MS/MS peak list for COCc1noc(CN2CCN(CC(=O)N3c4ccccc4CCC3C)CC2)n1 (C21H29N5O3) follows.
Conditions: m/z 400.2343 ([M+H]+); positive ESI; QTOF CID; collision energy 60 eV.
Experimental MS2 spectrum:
69.0454:24
70.0658:68
80.0500:29
82.0657:208
83.0609:194
84.0813:30
96.0687:60
97.0762:116
98.0843:324
111.0921:999
143.0729:24
158.0968:172
160.1124:32
171.0681:80
186.0919:174
CCS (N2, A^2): 200.7
